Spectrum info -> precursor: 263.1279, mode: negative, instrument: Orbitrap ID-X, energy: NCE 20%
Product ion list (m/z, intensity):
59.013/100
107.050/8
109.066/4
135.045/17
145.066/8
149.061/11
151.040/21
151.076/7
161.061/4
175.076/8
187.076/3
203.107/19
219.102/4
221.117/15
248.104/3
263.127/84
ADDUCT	[M-H]-
FORMULA	C15H20O4
SMILES	Cc1ccc(C(C)(O)C(=O)C=CC(C)(C)O)c(O)c1
NAME	Ligustiphenol
